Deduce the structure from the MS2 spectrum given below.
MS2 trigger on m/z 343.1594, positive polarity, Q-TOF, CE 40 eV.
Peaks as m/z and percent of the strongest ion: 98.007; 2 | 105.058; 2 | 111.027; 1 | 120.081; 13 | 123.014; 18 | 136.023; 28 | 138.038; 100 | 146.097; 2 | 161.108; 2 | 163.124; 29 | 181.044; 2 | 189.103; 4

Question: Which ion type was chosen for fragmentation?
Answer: [M+H]+
Question: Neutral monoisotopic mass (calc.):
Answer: 342.1514
Question: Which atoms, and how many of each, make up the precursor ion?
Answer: C18H23N4OS+
Question: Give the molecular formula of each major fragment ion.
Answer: 189.103 C11H13N2O+; 163.124 C10H15N2+; 138.038 C7H8NS+; 136.023 C7H6NS+; 123.014 C6H5NS+; 120.081 C8H10N+
Question: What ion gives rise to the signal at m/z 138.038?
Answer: C7H8NS+
Question: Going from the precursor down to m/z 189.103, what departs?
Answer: C7H10N2S
Question: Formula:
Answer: C18H22N4OS
Question: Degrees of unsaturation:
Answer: 10
Question: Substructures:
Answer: aniline nitrogen, urea, benzene ring, piperazine, thiazole
Question: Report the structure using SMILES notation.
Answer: O=C(NC(c1nccs1)C1CC1)N1CCN(c2ccccc2)CC1
